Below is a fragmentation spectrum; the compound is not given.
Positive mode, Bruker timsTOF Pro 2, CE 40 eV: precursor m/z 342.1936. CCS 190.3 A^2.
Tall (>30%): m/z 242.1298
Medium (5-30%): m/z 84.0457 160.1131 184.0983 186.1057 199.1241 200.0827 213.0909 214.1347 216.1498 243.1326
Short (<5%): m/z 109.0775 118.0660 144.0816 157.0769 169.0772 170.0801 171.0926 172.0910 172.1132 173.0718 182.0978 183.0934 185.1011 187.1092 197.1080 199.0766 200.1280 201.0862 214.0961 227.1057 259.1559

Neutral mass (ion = [M+H]+): 342.1936 - 1.0073 = 341.1863 Da.
31 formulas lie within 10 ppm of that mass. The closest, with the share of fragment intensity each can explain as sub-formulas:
C18H23N5O2 +3.4 ppm, 81%
C10H27N7O4S +5.3 ppm, 73%
C12H28FN5O3S -9.9 ppm, 64%
The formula C18H23N5O2 best accounts for the observed fragments, at +3.4 ppm and RDBE 10.
Can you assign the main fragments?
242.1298 C14H16N3O+, loss of C4H8N2O
216.1498 C13H18N3+, loss of C5H6N2O2
214.1347 C13H16N3+, loss of C5H8N2O2
200.0827 C11H10N3O+, loss of C7H14N2O
199.1241 C13H15N2+, loss of C5H9N3O2
186.1057 C11H12N3+, loss of C7H12N2O2
84.0457 C4H6NO+, loss of C14H18N4O
Observed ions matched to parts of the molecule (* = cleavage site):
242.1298 *C(=O)Nc1cnn(-c2ccc(C)cc2)c1CCC
216.1498 *Nc1cnn(-c2ccc(C)cc2)c1CCC
214.1347 *Nc1cnn(-c2ccc(C)cc2)c1CCC
200.0827 *C(=O)Nc1cnn(-c2ccc(C)cc2)c1*
Confirmed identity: 3-[1-(4-methylphenyl)-5-propyl-1H-pyrazol-4-yl]-1-(5-oxopyrrolidin-3-yl)urea, C18H23N5O2, CCCc1c(NC(=O)NC2CNC(=O)C2)cnn1-c1ccc(C)cc1
